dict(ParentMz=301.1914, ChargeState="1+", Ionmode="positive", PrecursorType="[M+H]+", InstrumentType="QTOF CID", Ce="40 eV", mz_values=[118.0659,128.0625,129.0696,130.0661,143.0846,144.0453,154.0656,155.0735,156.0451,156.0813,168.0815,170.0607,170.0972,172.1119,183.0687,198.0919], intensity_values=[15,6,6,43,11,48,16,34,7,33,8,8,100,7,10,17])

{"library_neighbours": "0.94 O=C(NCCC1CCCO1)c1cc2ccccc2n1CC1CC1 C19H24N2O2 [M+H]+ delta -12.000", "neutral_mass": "300.1838", "candidate_formulas": "C11H24N8S (-1.1 ppm), C18H24N2O2 (+1.2 ppm), C13H27F3N2S (-1.9 ppm), C15H25FN2O3 (-2.7 ppm); 16 CHNOPSFCl formulas within 10 ppm", "formula": "C18H24N2O2", "fragments": "170.0972 C12H12N+, 144.0453 C9H6NO+, 130.0661 C9H8N+", "smiles": "C1CC1Cn1c(C(=O)NCCC(O)CC)cc2ccccc21"}
